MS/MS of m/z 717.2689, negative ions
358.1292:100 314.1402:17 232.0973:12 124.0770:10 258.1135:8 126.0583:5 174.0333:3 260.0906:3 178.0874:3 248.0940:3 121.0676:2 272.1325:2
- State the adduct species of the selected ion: [2M-H]-
- Which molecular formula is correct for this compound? C19H21NO6
- Top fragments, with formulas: 126.0583 C6H8NO2-, 124.0770 C7H10NO-
- Hydrogen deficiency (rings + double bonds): 10
- Proposed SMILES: COc1ccc2c(c1)OCC(C(=O)N(C)Cc1cc(C(=O)O)c(C)o1)C2
- Compound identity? 5-{[1-(7-methoxy-3,4-dihydro-2H-1-benzopyran-3-yl)-N-methylformamido]methyl}-2-methylfuran-3-carboxylic acid
- Which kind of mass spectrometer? Bruker timsTOF Pro 2
- Collision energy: 20/40/60 eV combined
- CCS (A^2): 267.3
